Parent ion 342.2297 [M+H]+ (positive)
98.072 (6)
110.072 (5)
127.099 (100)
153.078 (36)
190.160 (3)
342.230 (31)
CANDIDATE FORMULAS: C16H28FN5O2 (-0.8 ppm), C19H27N5O (+2.5 ppm), C11H31N7O3S (+4.4 ppm), C14H33FN3O3P (-5.7 ppm); 17 CHNOPSFCl formulas within 10 ppm
FORMULA: C19H27N5O
GROUPS: urea, benzene ring
SMILES: CCn1cnnc1CNC(=O)NCC1CCC(c2ccccc2)CC1
INSTRUMENT: Bruker timsTOF Pro 2
COLLISION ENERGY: 20 eV
CCS: 198.2
